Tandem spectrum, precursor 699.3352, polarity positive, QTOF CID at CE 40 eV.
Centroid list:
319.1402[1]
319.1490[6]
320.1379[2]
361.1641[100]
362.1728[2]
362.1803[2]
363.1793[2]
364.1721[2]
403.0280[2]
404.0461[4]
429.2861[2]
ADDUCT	[2M+Na]+
NEUTRAL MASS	338.1743
FORMULA	C19H22N4O2
SMILES	CC(Oc1ccccc1C#N)C(=O)N1CCCCC1Cn1cccn1
